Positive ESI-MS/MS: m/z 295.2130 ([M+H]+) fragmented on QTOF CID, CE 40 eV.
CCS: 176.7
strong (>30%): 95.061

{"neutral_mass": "294.2056", "candidate_formulas": "C15H26N4O2 (+0.5 ppm), C8H26N10S (-1.8 ppm), C10H27ClN8 (+3.4 ppm), C13H31N2O3P (-5.1 ppm), C15H31FO2S (+9.7 ppm); 11 CHNOPSFCl formulas within 10 ppm", "formula": "C15H26N4O2", "fragments": "95.061 C5H7N2+", "groups": "alcohol, tertiary amine, piperazine, pyrazole", "smiles": "Cn1cc(CN2CCN(CC3(O)CCOCC3)CC2)cn1"}
